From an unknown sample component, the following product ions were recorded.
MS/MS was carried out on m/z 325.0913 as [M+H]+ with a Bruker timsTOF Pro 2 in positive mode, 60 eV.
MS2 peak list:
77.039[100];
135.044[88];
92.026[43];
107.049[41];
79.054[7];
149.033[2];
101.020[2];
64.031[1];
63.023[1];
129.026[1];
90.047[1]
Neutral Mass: 324.0834
Precursor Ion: C14H12F3N4O2+
Diagnostic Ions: 77.039 = phenyl
Formula: C14H11F3N4O2
Smiles: COc1ccc(-c2nnc(Cn3ccc(C(F)(F)F)n3)o2)cc1
